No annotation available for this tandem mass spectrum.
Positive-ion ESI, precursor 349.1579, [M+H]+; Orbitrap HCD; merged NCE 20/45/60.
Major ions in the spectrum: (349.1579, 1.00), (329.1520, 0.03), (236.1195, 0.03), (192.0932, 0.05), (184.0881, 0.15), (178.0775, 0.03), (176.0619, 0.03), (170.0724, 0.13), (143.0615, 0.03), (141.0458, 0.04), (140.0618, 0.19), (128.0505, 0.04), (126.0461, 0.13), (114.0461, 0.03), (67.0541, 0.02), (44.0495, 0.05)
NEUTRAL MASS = 348.1510
PRECURSOR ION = C16H19F2N6O+
FRAGMENTS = 184.0881 C8H11FN3O+; 170.0724 C7H9FN3O+; 140.0618 C6H7FN3+; 126.0461 C5H5FN3+; 44.0495 C2H6N+
FORMULA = C16H18F2N6O
RDBE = 10
GROUPS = aniline nitrogen, pyrrolidine, pyrimidine, aryl fluoride
SMILES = CCc1nc(N2CC3CN(c4ncc(F)cn4)CC3C2)[nH]c(=O)c1F
